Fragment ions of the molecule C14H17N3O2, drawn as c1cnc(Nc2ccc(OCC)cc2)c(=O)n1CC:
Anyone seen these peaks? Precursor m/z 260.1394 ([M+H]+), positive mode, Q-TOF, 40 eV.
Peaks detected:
DOMINANT, >30%: m/z 232.109 [C12H14N3O2+] 204.077 [C10H10N3O2+] 109.053 [C6H7NO+]
INTERMEDIATE, 5-30%: m/z 202.098 [C11H12N3O+] 202.061 [C10H8N3O2+] 186.067 [C10H8N3O+] 176.082 [C9H10N3O+] 175.074 174.067 [C9H8N3O+] 159.056 108.045 [C6H6NO+] 82.040 [C3H4N3+]
